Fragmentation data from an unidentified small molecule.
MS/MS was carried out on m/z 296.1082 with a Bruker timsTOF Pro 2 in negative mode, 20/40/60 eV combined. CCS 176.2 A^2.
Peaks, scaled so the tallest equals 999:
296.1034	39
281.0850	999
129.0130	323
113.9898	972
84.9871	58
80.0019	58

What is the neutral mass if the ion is [M-H]-? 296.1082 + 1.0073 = 297.1155 Da.
Tolerance 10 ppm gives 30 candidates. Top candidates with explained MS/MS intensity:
C10H20FN3O4S -1.3 ppm, 100%
C13H19N3O3S +2.6 ppm, 100%
C12H21ClFNO4 +3.9 ppm, 98%
C8H20ClN7OS +5.5 ppm, 100%
C10H17F2N3O5 +6.2 ppm, 98%
Candidate C13H19N3O3S preferred (+2.6 ppm, RDBE 6); candidates such as C10H20FN3O4S achieve the same coverage only with more heteroatom kinds.
Fragment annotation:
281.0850 C12H15N3O3S-, loss of a methyl radical (CH3)
129.0130 C4H5N2OS-, loss of C9H13NO2
113.9898 C3H2N2OS-, loss of C10H16NO2
84.9871 C2HN2S-, loss of C11H17NO3
Putative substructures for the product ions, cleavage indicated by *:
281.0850 *Oc1cnc(NC(=O)NC2(C3CCCCO3)CC2)s1
129.0130 *Nc1ncc(OC)s1
113.9898 *Nc1ncc(O*)s1
Pretty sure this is 1-(5-methoxy-1,3-thiazol-2-yl)-3-[1-(oxan-2-yl)cyclopropyl]urea, C13H19N3O3S, SMILES C1CCCOC1C1(NC(=O)Nc2ncc(OC)s2)CC1.
